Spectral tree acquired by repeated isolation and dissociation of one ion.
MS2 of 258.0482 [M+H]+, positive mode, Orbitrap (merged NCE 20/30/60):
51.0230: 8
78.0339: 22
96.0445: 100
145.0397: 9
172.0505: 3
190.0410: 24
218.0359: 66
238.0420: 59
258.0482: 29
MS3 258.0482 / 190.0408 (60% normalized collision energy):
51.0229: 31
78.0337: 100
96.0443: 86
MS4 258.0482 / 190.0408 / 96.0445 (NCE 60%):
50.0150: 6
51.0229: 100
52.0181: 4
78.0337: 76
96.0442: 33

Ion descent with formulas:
C10H7F3N3O2+, minus CH2F2O gives C9H5FN3O+
- So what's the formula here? C10H6F3N3O2
- Propose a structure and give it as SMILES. O=C(O)c1cnn(-c2ccccn2)c1C(F)(F)F
